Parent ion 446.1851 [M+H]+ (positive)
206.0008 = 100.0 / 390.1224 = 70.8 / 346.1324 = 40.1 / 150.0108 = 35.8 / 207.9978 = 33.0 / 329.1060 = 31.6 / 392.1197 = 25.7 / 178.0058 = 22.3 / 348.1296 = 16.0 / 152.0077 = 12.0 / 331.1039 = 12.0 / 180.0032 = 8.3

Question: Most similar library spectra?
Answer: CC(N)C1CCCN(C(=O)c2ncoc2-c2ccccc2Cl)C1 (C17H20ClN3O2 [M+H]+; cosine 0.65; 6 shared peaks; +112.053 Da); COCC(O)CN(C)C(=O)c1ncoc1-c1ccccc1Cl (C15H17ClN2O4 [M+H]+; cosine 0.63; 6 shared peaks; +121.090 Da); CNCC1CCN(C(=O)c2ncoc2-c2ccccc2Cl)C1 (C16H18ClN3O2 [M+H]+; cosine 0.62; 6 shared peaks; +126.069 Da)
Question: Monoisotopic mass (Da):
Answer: 445.1768
Question: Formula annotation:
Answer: C23H28ClN3O4
Question: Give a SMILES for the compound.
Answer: CC(C)(C)OC(=O)NC1CCCC2CN(C(=O)c3ncoc3-c3ccccc3Cl)CC21
Question: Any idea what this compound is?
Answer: tert-butyl N-{2-[5-(2-chlorophenyl)-1,3-oxazole-4-carbonyl]-octahydro-1H-isoindol-4-yl}carbamate
Question: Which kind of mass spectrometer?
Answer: Bruker timsTOF Pro 2
Question: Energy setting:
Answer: stepped 20/40/60 eV
Question: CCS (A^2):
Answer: 199.4
